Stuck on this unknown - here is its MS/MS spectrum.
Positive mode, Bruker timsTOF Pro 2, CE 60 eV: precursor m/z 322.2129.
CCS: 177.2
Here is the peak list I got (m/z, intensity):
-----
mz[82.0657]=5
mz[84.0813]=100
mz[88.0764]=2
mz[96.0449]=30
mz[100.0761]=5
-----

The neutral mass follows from [M+H]+ as 322.2129 - 1.0073 = 321.2056 Da.
15 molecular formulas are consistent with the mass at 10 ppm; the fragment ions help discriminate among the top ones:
C10H27N9OS -0.9 ppm, 100%
C17H27N3O3 +1.2 ppm, 100%
C13H23N9O +9.5 ppm, 100%
Spectrum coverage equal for C17H27N3O3 and C13H23N9O. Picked C17H27N3O3, +1.2 ppm, RDBE 6.
Diagnostic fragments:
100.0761 C5H10NO+, loss of C12H18N2O2; methylene-morpholinium
96.0449 C5H6NO+, loss of C12H22N2O2
84.0813 C5H10N+, loss of C12H18N2O3; tetrahydropyridinium (piperidine type)
82.0657 C5H8N+, loss of C12H20N2O3
Pieces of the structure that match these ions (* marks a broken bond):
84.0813 *C1CCCCN1*
82.0657 *C1CCCCN1*
Record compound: 4-{1-[(3-ethyl-5-methyl-1,2-oxazol-4-yl)methyl]piperidine-2-carbonyl}morpholine [C17H27N3O3] CCc1noc(C)c1CN1CCCCC1C(=O)N1CCOCC1
Stereochemistry: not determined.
